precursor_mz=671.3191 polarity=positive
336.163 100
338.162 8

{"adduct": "[2M+H]+", "formula": "C18H25NO3S", "fragments": "336.163 C18H26NO3S+", "instrument": "Bruker timsTOF Pro 2", "collision_energy": "20 eV", "ccs": "261.8"}
